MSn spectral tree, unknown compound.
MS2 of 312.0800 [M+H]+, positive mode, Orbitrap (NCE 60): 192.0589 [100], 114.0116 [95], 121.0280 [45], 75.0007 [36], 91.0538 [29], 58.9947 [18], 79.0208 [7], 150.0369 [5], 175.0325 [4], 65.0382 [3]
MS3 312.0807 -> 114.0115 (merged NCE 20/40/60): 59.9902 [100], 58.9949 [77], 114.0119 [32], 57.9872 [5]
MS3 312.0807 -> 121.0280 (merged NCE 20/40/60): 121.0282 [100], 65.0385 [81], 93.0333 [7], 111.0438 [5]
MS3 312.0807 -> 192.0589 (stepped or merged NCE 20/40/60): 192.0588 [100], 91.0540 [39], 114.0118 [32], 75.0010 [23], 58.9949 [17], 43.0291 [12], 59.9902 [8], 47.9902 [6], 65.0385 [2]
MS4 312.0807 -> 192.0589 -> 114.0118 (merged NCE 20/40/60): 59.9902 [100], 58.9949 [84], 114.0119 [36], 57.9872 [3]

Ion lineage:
C16H14N3O2S+ -(C13H10O2)-> C3H4N3S+
C16H14N3O2S+ -(C9H9N3S)-> C7H5O2+
C16H14N3O2S+ -(C7H4O2)-> C9H10N3S+ -(C6H6)-> C3H4N3S+
1. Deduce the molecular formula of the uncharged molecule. C16H13N3O2S
2. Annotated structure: O=C(Nc1nnc(Cc2ccccc2)s1)c1ccccc1O
3. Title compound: N-(5-benzyl-1,3,4-thiadiazol-2-yl)-2-hydroxybenzamide
